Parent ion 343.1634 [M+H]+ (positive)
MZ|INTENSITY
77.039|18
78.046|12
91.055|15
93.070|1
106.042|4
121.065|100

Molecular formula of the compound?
C17H21F3N2O2
Which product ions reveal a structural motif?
121.065 = methoxybenzyl, 91.055 = benzyl/tropylium, 77.039 = phenyl
Ring/double-bond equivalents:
7
Molecular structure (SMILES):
COc1ccc(CN(C(=O)C2CNCC2C(F)(F)F)C2CC2)cc1
Instrument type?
Bruker timsTOF Pro 2
Collision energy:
60 eV
CCS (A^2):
177.4
